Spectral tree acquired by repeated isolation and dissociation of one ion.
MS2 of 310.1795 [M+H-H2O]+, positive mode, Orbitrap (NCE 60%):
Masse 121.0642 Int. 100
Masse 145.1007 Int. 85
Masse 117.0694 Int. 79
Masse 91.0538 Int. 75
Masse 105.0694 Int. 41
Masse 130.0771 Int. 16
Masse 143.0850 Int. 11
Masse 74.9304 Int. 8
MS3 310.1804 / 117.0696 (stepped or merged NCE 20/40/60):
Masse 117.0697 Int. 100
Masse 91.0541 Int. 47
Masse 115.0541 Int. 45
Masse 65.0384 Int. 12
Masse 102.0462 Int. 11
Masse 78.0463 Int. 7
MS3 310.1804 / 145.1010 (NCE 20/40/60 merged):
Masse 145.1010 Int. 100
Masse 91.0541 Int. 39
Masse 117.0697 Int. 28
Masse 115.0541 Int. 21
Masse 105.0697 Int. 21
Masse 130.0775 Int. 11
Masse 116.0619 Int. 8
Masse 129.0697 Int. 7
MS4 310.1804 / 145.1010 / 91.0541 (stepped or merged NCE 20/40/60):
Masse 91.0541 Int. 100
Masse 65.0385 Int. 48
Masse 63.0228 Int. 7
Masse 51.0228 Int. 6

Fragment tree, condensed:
C20H24NO2+, minus C11H15NO2 gives C9H9+
C20H24NO2+, minus C9H11NO2 gives C11H13+, minus C4H6 gives C7H7+
Question: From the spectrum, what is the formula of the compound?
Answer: C20H25NO3
Question: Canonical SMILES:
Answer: N(CC(C)(O)CCc1ccccc1)C(=O)Cc1cccc(OC)c1
